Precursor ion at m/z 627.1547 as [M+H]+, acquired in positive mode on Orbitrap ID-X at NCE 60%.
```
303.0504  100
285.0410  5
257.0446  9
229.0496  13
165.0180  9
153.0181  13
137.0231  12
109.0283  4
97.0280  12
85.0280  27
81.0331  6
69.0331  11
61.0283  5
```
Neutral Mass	626.1483
Candidate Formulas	C31H29F6O3PS (-0.8 ppm), C20H32F6O13S (+1.0 ppm), C27H30O17 (-1.4 ppm); 562 CHNOPSFCl formulas within 5 ppm
Formula	C27H30O17
Fragments	303.0504 C15H11O7+; 257.0446 C14H9O5+; 165.0180 C8H5O4+; 153.0181 C7H5O4+; 137.0231 C7H5O3+; 97.0280 C5H5O2+; 85.0280 C4H5O2+; 69.0331 C4H5O+
Class	Flavonoids / Flavonoid glycosides
Np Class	Shikimates and Phenylpropanoids / Flavonoids / Flavonols
Smiles	O=c1c(OC2OC(CO)C(O)C(O)C2OC2OC(CO)C(O)C(O)C2O)c(-c2ccc(O)c(O)c2)oc2cc(O)cc(O)c12
Name	Baimaside
Reported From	Equisetum arvense, Warburgia stuhlmannii, Thevetia peruviana and 13 more
